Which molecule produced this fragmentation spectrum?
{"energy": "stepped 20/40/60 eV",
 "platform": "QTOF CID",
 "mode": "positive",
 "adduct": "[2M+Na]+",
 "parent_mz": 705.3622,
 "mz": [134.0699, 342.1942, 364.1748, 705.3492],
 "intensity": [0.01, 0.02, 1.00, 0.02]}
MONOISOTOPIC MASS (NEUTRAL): 341.1852. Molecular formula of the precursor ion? C36H46N10NaO4+. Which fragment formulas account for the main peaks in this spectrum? 364.1748 C18H23N5NaO2+. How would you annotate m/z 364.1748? C18H23N5NaO2+. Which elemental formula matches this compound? C18H23N5O2. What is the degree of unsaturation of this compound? 10. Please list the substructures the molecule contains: amide; methoxy; secondary amine; benzene ring. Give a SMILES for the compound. COc1ccccc1C1(CNC(=O)C2Cn3c(C)nnc3CN2)CC1.
